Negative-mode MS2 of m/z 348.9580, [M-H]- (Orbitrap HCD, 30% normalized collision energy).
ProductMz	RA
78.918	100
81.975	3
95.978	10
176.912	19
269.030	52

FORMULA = C10H9BrF2N4OS
FRAGMENTS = 269.030 C10H7F2N4OS-
SMILES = Cc1cc(C(F)F)nn1CC(=O)Nc1ncc(Br)s1
